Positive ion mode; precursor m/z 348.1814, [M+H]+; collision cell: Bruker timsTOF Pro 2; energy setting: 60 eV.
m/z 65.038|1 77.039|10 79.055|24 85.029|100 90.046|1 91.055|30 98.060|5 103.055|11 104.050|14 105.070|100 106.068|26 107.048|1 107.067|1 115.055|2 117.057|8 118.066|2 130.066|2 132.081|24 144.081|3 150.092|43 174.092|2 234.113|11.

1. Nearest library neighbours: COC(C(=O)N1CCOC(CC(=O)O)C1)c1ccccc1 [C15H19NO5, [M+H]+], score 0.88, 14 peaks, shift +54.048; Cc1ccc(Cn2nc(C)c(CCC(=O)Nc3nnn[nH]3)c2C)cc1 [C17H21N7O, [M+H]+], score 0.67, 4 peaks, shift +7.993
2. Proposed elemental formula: C19H25NO5
3. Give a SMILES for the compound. O=C(O)CC1CN(C(=O)C(OC2CCCC2)c2ccccc2)CCO1
